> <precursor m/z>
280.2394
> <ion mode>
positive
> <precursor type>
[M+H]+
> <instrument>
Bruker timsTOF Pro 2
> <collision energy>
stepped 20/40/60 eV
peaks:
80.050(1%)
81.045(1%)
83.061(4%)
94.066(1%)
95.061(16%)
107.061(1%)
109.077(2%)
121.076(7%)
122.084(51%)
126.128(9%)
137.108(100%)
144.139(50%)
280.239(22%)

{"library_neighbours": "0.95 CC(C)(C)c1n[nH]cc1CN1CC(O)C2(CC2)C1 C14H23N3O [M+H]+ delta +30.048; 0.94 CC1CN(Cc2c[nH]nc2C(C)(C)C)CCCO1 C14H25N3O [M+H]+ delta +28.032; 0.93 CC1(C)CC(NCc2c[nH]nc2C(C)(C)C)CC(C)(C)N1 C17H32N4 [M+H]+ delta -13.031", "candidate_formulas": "C13H30FN3O2 (-0.3 ppm), C16H29N3O (+3.8 ppm), C9H26FN9 (+9.3 ppm)", "formula": "C16H29N3O", "fragments": "144.139 C8H18NO+, 137.108 C8H13N2+, 126.128 C8H16N+, 122.084 C7H10N2+, 121.076 C7H9N2+, 83.061 C4H7N2+", "smiles": "C1(C)(C)CC(O)CCN(Cc2c[nH]nc2C(C)(C)C)C1"}
